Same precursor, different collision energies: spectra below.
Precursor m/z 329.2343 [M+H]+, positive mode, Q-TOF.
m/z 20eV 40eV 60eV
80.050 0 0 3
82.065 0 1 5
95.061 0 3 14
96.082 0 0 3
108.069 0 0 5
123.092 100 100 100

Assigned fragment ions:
123.092 C7H11N2+; 95.061 C5H7N2+
Deduce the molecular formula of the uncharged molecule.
C19H28N4O
Write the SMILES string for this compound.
CCc1nn(C)cc1CNCC1OCCN(C)C1c1ccccc1
